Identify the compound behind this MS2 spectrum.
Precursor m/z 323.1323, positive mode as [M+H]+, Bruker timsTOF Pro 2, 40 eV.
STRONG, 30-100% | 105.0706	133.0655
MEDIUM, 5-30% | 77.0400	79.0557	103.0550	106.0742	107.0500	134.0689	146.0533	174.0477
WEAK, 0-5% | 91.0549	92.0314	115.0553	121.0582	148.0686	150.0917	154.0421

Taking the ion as [M+H]+, the neutral mass is 323.1323 - 1.0073 = 322.1250 Da.
Mass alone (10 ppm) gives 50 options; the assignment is C15H16F2N4O2, error +2.8 ppm, RDBE 9.
What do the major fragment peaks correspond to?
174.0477 C6H6F2N3O+, loss of C9H11NO
150.0917 C9H12NO+, loss of C6H5F2N3O
146.0533 C5H6F2N3+, loss of C10H11NO2
Assign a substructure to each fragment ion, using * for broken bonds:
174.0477 *C(=O)Nc1cnn(CC(F)F)c1
150.0917 *NC1COc2ccccc2C1
146.0533 *Nc1cnn(CC(F)F)c1
Result: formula C15H16F2N4O2, SMILES O=C(Nc1cnn(CC(F)F)c1)NC1COc2ccccc2C1
